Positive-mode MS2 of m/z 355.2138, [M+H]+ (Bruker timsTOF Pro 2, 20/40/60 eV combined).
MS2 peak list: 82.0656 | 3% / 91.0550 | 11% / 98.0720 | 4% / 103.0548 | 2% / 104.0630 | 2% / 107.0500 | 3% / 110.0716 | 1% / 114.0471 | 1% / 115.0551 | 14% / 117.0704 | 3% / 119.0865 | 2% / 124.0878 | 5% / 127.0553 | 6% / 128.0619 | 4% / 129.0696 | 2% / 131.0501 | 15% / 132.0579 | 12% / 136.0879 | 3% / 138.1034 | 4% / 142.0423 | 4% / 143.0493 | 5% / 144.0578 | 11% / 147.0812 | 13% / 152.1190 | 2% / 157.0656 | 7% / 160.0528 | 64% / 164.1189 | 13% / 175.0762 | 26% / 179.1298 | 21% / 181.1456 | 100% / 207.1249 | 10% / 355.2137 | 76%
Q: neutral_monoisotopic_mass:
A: 354.2056
Q: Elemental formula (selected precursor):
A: C20H27N4O2+
Q: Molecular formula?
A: C20H26N4O2
Q: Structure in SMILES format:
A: CCc1nc(C2CCN(C(=O)C3CC3c3cccc(OC)c3)CC2)n[nH]1
Q: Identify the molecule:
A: 4-(5-ethyl-1H-1,2,4-triazol-3-yl)-1-[2-(3-methoxyphenyl)cyclopropanecarbonyl]piperidine
